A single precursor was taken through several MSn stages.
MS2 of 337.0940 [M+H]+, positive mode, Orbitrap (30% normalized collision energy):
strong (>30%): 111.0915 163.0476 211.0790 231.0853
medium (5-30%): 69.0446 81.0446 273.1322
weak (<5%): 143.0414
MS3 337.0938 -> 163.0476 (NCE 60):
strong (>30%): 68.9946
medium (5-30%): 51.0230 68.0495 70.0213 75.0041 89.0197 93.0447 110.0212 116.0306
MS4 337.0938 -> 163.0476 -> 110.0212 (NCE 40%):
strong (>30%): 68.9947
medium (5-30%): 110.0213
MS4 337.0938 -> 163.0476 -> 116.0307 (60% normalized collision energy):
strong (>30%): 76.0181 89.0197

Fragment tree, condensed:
C12H16F3N4O2S+ -(C6H10N2O2S)-> C6H6F3N2+ -(C3H3N)-> C3H3F3N+
C12H16F3N4O2S+ -(C6H10N2O2S)-> C6H6F3N2+ -(CH2FN)-> C5H4F2N+
FORMULA: C12H15F3N4O2S
SMILES: CC(C)n1ccnc1S(=O)(=O)Cc1cc(C(F)(F)F)nn1C
NAME: 1-methyl-5-({[1-(propan-2-yl)-1H-imidazol-2-yl]sulfonyl}methyl)-3-(trifluoromethyl)-1H-pyrazole
